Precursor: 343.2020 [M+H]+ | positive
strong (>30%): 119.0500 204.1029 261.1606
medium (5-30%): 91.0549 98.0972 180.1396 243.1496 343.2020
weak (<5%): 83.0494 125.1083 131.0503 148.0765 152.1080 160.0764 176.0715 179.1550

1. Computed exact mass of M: 342.1943
2. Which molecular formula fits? C20H26N2O3
3. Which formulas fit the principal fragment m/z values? 261.1606 C15H21N2O2+; 243.1496 C15H19N2O+; 204.1029 C12H14NO2+; 119.0500 C8H7O+; 91.0549 C7H7+
4. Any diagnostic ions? 91.0549 = benzyl/tropylium
5. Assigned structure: C(CCN(C(=O)C1CCC1)C1CC1)NC(=O)C1COc2ccccc21
6. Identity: N-[3-(1-cyclobutyl-N-cyclopropylformamido)propyl]-2,3-dihydro-1-benzofuran-3-carboxamide
7. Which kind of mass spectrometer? Bruker timsTOF Pro 2
8. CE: 20/40/60 eV combined
9. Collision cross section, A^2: 186.7
